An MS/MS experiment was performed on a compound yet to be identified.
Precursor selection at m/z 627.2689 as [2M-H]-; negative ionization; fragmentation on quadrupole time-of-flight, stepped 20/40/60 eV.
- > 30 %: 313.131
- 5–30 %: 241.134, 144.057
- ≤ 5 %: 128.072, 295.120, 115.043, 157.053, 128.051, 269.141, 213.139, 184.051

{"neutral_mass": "314.1379", "precursor_ion": "C32H35N8O6-", "fragments": "313.131 C16H17N4O3-; 295.120 C16H15N4O2-; 144.057 C8H6N3-; 128.072 C6H10NO2-", "formula": "C16H18N4O3", "rdbe": "10", "groups": "carboxylic acid; amide; benzene ring; piperidine", "smiles": "O=C(O)C1CCCCN1C(=O)Cn1cc(-c2ccccc2)nn1"}
